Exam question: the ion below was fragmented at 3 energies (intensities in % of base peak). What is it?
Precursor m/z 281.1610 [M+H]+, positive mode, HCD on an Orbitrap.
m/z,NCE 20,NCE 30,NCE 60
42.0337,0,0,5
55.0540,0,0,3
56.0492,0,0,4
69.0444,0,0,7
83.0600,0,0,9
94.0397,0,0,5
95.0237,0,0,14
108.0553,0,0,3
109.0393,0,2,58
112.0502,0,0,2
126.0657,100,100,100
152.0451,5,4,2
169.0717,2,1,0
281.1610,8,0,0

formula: C13H20N4O3
smiles: COc1nccc(NC(=O)NC2CCOC(C)(C)C2)n1
